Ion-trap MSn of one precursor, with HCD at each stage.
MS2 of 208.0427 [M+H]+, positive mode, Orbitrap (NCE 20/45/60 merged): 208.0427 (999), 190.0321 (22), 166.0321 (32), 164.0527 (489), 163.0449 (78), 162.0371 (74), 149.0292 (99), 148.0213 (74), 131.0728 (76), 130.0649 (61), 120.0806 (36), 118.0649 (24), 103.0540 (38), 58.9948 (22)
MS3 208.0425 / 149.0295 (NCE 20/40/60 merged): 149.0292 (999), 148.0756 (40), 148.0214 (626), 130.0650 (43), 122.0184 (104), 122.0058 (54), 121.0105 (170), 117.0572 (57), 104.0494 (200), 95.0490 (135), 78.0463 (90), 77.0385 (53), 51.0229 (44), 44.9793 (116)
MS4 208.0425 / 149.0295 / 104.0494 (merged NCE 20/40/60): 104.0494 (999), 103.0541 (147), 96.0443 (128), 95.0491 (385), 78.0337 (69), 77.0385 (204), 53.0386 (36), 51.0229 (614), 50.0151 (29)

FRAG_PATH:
C10H10NO2S+, minus C2H3O2 gives C8H7NS+, minus CHS gives C7H6N+
Question: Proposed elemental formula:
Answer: C10H9NO2S
Question: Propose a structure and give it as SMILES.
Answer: Cc1ccc2c(C)c(C(=O)O)sc2n1
